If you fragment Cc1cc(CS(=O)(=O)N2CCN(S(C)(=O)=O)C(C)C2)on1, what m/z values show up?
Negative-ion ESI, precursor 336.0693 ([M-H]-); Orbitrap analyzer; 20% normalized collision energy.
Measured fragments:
strong (>30%): 177.070 201.033 215.049 336.069
medium (5-30%): 157.991 160.007 241.032 258.091
weak (<5%): 78.986 96.045 120.012
